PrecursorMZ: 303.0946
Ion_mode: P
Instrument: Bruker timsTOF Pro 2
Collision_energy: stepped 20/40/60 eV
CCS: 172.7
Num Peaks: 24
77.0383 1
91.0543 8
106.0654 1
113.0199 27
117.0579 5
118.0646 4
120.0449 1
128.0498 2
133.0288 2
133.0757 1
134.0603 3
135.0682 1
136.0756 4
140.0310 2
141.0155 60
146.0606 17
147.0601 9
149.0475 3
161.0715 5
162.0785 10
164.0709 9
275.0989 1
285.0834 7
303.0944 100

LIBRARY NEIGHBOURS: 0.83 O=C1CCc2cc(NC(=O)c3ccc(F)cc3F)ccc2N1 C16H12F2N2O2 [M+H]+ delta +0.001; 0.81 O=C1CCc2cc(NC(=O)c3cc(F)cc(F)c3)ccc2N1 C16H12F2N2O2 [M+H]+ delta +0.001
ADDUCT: [M+H]+
NEUTRAL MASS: 302.0867
CANDIDATE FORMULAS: C13H13F3N2O3 (-1.7 ppm), C16H12F2N2O2 (+2.1 ppm), C9H19ClN2O7 (-2.5 ppm), C11H13ClF2N6 (+4.9 ppm), C12H19N2O3PS (+6.4 ppm); 54 CHNOPSFCl formulas within 10 ppm
FORMULA: C16H12F2N2O2
DIAGNOSTIC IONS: 91.0543 = benzyl/tropylium
RDBE: 11
SMILES: CN1C(=O)Cc2cc(NC(=O)c3cc(F)ccc3F)ccc21
